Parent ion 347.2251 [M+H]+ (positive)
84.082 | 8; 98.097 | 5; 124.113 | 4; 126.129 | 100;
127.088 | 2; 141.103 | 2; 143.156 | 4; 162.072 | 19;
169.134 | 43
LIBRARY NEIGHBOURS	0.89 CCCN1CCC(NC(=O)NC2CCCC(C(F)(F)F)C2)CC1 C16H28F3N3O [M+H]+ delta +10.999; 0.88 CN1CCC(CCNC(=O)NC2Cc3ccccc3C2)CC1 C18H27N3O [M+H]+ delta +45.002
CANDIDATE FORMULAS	C19H27FN4O (+2.7 ppm), C20H36Cl2 (-4.6 ppm), C22H26N4 (+6.0 ppm); 22 CHNOPSFCl formulas within 10 ppm
FORMULA	C19H27FN4O
SMILES	CCCN1CCC(NC(=O)NCCc2c[nH]c3ccc(F)cc23)CC1
NAME	3-[2-(5-fluoro-1H-indol-3-yl)ethyl]-1-(1-propylpiperidin-4-yl)urea
INSTRUMENT	Bruker timsTOF Pro 2
COLLISION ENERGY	40 eV
CCS	177.8
